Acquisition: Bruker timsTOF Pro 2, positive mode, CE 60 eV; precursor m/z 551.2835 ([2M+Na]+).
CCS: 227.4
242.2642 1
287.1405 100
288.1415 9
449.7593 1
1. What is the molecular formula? C14H20N2O3
